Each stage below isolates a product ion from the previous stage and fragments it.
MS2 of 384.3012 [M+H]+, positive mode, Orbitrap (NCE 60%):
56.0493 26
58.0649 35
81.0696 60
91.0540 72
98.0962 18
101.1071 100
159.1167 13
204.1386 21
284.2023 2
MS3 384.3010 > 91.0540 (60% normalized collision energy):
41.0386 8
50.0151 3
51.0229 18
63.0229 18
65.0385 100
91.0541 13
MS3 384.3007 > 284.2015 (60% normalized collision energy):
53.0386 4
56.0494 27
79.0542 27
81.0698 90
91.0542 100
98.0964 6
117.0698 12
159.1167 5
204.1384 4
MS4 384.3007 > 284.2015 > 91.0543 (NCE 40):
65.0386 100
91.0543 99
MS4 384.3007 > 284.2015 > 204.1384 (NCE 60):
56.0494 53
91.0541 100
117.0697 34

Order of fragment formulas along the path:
C24H38N3O+ -(C17H31N3O)-> C7H7+
C24H38N3O+ -(C5H12N2)-> C19H26NO+ -(C12H19NO)-> C7H7+
C24H38N3O+ -(C5H12N2)-> C19H26NO+ -(C6H8)-> C13H18NO+
{"formula": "C24H37N3O", "smiles": "CN1CCN(C2CCC(NC(=O)C3CCC(c4ccccc4)CC3)CC2)CC1"}
